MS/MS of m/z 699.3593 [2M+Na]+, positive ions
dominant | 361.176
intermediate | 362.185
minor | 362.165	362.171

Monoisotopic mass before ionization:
338.1855
Which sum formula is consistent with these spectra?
C18H22N6O
MS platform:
Bruker timsTOF Pro 2
Energy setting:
stepped 20/40/60 eV
Collision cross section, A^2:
279.1
